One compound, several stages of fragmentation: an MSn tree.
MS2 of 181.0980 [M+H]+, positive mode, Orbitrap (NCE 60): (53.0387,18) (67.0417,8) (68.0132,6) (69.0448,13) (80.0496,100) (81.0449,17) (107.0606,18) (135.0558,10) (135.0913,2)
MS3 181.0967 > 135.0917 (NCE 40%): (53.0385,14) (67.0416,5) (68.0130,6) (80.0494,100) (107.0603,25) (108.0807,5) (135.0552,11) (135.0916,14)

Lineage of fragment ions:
C9H13N2O2+ -(CH2O2)-> C8H11N2+
{"formula": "C9H12N2O2", "smiles": "CCn1cc(C(=O)O)c(C2CC2)n1"}
